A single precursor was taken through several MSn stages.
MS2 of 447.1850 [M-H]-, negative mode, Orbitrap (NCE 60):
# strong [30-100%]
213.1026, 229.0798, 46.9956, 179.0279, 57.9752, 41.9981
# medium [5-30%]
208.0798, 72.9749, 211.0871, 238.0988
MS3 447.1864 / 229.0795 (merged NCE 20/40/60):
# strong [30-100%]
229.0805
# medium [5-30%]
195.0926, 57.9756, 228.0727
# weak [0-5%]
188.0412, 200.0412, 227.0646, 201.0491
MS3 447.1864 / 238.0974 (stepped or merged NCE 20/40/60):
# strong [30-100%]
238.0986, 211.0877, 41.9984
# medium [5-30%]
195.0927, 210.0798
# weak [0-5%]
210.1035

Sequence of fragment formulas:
C25H27N4O2S-, minus C11H15NOS gives C14H12N3O-
Formula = C25H28N4O2S
Smiles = Cc1cc(C)c(NC(=O)CSc2nc(=O)n(Cc3ccncc3)c3c2CCCC3)c(C)c1
